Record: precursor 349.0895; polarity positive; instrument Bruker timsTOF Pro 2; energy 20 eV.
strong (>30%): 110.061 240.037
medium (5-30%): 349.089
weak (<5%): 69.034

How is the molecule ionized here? [M+H]+. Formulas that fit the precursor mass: C13H18ClFN4O2S (-0.2 ppm), C16H17ClN4OS (+3.1 ppm), C11H9FN10O3 (-6.0 ppm), C11H11F3N6O4 (+8.1 ppm); 115 CHNOPSFCl formulas within 10 ppm. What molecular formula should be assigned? C16H17ClN4OS. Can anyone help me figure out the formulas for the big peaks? 240.037 C10H11ClN3S+, 110.061 C6H8NO+. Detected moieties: thioether; benzene ring; aryl chloride. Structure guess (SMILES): CCn1c(SCc2nc(C)oc2C)nnc1-c1cccc(Cl)c1.
